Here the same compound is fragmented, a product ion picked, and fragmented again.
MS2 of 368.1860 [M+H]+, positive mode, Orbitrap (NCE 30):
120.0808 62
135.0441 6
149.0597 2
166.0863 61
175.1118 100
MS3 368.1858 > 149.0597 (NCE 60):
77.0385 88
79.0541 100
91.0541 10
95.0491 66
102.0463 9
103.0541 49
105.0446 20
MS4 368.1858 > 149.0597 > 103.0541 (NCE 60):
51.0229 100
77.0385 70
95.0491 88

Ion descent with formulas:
C22H26NO4+ -(C13H17NO2)-> C9H9O2+ -(CH2O2)-> C8H7+
1. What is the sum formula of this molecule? C22H25NO4
2. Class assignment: Organic acids and derivatives > Carboxylic acids and derivatives
3. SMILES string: CC1(C)CCc2cc(CC(=O)NC(Cc3ccccc3)C(=O)O)ccc2O1
